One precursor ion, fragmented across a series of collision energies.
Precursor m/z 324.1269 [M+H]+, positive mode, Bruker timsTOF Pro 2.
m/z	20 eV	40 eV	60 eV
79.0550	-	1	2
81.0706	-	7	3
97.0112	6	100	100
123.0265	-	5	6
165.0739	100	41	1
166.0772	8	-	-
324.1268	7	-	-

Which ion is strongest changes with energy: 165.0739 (C10H13S+) at the low end, 97.0112 (C5H5S+) at the high end.
Question: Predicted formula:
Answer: C16H21NO4S
Question: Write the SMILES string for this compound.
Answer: O=C(O)C1CN(C(=O)C2(c3cccs3)CCCCC2)CCO1
